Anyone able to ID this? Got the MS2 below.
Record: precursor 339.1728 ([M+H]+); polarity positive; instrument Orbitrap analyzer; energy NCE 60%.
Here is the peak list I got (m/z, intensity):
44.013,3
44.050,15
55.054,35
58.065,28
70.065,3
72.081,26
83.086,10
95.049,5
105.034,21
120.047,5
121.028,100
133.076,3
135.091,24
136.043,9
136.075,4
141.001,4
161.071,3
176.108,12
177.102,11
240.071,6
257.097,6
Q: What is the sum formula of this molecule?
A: C17H26N2O3S
Q: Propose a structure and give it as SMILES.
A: CCN(CC)S(=O)(=O)c1ccc(C(=O)NC2CCCCC2)cc1
